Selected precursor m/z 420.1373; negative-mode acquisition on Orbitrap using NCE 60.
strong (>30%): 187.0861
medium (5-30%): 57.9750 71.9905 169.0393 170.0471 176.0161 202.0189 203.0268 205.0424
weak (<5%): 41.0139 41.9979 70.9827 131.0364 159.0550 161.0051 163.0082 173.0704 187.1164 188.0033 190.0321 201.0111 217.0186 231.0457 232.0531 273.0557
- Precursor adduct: [M-H]-
- What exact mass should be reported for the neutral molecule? 421.1460
- Ion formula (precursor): C23H22N3O3S-
- Which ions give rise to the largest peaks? 203.0268 C10H7N2OS-, 201.0111 C10H5N2OS-, 188.0033 C9H4N2OS-, 176.0161 C9H6NOS-, 41.9979 CNO-
- What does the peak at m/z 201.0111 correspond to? C10H5N2OS-
- The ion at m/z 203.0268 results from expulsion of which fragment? C13H15NO2
- Peaks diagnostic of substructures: 41.9979 = cyanate
- Molecular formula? C23H23N3O3S
- How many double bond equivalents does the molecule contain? 14
- How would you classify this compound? Organoheterocyclic compounds > Benzoxazines > Benzoxazinones
- What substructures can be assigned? amide, lactam, benzene ring, thiazole
- Which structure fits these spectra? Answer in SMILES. CCN1C(=O)COc2ccc(-c3csc(NC(=O)CCc4ccc(C)cc4)n3)cc21
